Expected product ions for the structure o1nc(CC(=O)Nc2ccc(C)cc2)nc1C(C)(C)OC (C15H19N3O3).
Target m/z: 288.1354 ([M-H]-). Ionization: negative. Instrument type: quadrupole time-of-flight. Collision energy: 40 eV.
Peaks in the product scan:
above 30% of base peak at m/z 256.1118 214.0609 171.0562 141.0661 131.0612 109.0408.
5-30% at m/z 288.1380 212.1198 200.0840 172.0519 123.0564 106.0646.
CCS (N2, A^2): 175.2
